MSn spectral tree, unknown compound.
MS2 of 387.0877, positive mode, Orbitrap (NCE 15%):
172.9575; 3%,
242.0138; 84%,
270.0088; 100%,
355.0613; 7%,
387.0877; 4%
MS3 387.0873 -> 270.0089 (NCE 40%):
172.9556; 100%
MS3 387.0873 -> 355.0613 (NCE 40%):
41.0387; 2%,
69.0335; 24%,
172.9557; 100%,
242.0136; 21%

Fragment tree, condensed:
C17H21Cl2N2O4+ -(C5H11NO2)-> C12H10Cl2NO2+
C17H21Cl2N2O4+ -(CH4O)-> C16H17Cl2N2O3+
1. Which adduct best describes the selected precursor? [M+H]+
2. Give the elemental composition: C17H20Cl2N2O4
3. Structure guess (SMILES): COC(=O)C(C)CNC(=O)C1CCCN1C(=O)c1cc(Cl)cc(Cl)c1
